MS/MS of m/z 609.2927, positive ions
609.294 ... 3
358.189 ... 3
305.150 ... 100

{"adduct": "[2M+H]+", "formula": "C16H20N2O4", "smiles": "CC(=O)NCc1ccc(C(=O)N2CCC(C)(C(=O)O)C2)cc1", "instrument": "Bruker timsTOF Pro 2", "collision_energy": "20 eV", "ccs": "236.0"}
